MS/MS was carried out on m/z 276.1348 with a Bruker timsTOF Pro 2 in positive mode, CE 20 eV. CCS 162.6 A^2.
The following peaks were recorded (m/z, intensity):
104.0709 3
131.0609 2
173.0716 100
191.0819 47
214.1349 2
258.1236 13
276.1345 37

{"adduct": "[M+H]+", "neutral_mass": "275.1270", "candidate_formulas": "C9H20F3N3OS (-1.4 ppm), C14H17N3O3 (+1.9 ppm), C11H21ClF3NO (+4.2 ppm), C12H14FN7 (-7.1 ppm), C14H20ClF2N (+8.3 ppm); 16 CHNOPSFCl formulas within 10 ppm", "formula": "C14H17N3O3", "rdbe": "8", "groups": "carboxylic acid; amide; benzene ring; imidazole", "smiles": "CC(C(=O)O)N(C)C(=O)CCc1nc2ccccc2[nH]1"}
